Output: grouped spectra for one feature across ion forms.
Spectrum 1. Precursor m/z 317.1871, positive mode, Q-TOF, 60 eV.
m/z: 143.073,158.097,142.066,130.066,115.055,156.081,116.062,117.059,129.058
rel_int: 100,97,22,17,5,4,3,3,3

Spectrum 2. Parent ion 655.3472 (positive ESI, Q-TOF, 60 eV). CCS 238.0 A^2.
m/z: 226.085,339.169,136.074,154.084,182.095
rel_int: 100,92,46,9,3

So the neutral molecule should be 316.1798 from 317.1871 as [M+H]+; 316.1790 from 655.3472 as [2M+Na]+.
Formula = C18H24N2O3
Fragments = from the [M+H]+ precursor, 158.097 C11H12N+; 143.073 C10H9N+; 142.066 C10H8N+; 130.066 C9H8N+; 115.055 C9H7+
Smiles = CCc1cccc2c(CC(=O)N(CC)CC(C)C(=O)O)c[nH]c12
